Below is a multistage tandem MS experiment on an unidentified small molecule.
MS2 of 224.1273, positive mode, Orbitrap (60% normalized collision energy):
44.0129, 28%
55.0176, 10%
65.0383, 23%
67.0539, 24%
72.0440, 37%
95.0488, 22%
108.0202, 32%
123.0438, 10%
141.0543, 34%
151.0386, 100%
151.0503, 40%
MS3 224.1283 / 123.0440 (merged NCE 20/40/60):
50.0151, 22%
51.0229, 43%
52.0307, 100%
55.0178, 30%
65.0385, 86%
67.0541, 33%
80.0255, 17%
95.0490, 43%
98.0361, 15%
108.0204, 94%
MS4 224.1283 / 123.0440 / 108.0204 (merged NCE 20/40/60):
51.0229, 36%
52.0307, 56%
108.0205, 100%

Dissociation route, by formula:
C12H18NO3+, minus C5H11NO gives C7H7O2+, minus CH3 gives C6H4O2+
ADDUCT	[M+H]+
FORMULA	C12H17NO3
CLASS	Benzenoids > Phenols > Methoxyphenols
SMILES	Oc1ccc(C(=O)N(CC)CC)cc1OC
NAME	Ethamivan
